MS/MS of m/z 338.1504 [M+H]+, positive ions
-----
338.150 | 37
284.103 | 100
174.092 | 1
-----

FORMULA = C19H19N3O3
FRAGMENTS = 284.103 C15H14N3O3+
SMILES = C(#N)c1ccc(OCC(=O)NCc2ccnc(OCC3CC3)c2)cc1
INSTRUMENT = Bruker timsTOF Pro 2
COLLISION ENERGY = 20 eV
CCS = 176.6
